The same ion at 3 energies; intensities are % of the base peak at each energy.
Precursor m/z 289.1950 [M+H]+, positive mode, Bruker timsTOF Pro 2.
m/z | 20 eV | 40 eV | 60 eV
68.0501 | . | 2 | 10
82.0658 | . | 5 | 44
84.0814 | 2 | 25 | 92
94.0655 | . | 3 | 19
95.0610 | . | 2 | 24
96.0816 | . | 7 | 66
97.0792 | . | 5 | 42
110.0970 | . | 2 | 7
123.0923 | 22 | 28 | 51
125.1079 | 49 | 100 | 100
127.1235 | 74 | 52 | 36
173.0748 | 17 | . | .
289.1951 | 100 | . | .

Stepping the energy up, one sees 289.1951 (C14H29N2O2S+) lose its lead to 125.1079 (C7H13N2+).
{"fragments": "173.0748 C7H13N2OS+; 127.1235 C7H15N2+; 125.1079 C7H13N2+; 123.0923 C7H11N2+; 96.0816 C6H10N+; 95.0610 C5H7N2+; 94.0655 C6H8N+; 84.0814 C5H10N+", "formula": "C14H28N2O2S", "smiles": "C1CCC2CN(S(=O)(=O)C(CCC)CCC)CCN12"}
